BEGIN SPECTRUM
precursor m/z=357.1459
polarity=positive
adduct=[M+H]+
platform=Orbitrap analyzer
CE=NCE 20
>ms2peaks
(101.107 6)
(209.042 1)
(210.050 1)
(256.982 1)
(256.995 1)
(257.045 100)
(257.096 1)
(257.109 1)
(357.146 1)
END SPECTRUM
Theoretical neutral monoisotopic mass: 356.1381. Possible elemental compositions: C18H25ClO5 (-1.2 ppm), C14H23F3N2O3S (+1.3 ppm), C20H24N2S2 (+1.5 ppm), C25H18F2 (+2.7 ppm); 41 CHNOPSFCl formulas within 5 ppm. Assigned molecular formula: C20H24N2S2. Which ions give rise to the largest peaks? 257.045 C15H13S2+, 101.107 C5H13N2+. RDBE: 10. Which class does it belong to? Dibenzothiepins. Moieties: tertiary amine; thioether; benzene ring; piperazine. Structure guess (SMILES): CSc1ccc2c(c1)C(N1CCN(C)CC1)Cc1ccccc1S2.
